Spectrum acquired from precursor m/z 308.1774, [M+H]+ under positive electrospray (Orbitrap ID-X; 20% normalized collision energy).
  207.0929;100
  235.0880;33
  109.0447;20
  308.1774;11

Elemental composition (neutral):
C16H22FN3O2
Assign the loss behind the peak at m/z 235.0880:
C4H11N
Identified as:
2-{3-[(4-FLUOROPHENYL)METHYL]-2-OXOIMIDAZOLIDIN-1-YL}-N-(2-METHYLPROPYL)ACETAMIDE
Any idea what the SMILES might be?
CC(C)CNC(=O)CN1CCN(Cc2ccc(F)cc2)C1=O
